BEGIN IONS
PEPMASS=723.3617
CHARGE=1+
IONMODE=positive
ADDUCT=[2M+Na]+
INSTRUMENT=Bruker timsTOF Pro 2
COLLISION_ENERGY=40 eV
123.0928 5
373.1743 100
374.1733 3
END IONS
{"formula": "C19H22N6O", "fragments": "373.1743 C19H22N6NaO+, 123.0928 C7H11N2+", "rdbe": "12", "groups": "amide; nitrile; pyridine; pyrrolidine", "smiles": "CC(C)c1n[nH]c(C2CN(C(=O)c3cnccc3C#N)CC2C2CC2)n1"}
